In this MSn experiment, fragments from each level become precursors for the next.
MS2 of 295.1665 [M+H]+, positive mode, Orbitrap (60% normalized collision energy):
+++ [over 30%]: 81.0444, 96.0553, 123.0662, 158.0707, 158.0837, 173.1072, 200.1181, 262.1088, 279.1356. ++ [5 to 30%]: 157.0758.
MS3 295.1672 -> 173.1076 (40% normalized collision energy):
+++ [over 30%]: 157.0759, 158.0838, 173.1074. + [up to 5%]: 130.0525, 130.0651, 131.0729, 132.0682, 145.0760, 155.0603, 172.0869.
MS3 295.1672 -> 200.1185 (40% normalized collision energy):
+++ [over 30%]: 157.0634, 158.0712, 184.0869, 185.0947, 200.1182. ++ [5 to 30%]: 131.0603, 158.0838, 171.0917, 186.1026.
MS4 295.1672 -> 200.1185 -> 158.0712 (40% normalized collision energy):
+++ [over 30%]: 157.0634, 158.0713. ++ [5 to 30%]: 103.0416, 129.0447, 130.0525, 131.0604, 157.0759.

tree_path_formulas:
C16H19N6+ -(C5H6N4)-> C11H13N2+
C16H19N6+ -(C4H5N3)-> C12H14N3+ -(C3H6)-> C9H8N3+
{"formula": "C16H18N6", "smiles": "CC(C)c1ccc2ncnc(NCc3nccc(N)n3)c2c1"}
